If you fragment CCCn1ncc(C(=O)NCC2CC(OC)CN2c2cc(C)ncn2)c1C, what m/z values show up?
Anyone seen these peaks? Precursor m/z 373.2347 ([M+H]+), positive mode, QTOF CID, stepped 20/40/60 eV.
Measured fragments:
DOMINANT, above 30% of base peak:
109.0406,151.0875,373.2353
INTERMEDIATE, 5-30%:
174.1038,206.1300
MINOR, below 5%:
134.0726,249.1358
CCS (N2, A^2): 197.8
